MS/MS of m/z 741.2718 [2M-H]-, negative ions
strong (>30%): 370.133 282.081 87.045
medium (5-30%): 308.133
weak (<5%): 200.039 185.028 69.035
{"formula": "C17H25NO6S", "fragments": "370.133 C17H24NO6S-, 308.133 C16H22NO3S-, 282.081 C13H16NO4S-, 200.039 C8H10NO3S-, 87.045 C4H7O2-", "rdbe": "6", "smiles": "COCc1cccc(S(=O)(=O)N2CCC(O)(C(C)(C)C(=O)O)CC2)c1", "instrument": "Bruker timsTOF Pro 2", "collision_energy": "60 eV", "ccs": "260.5"}
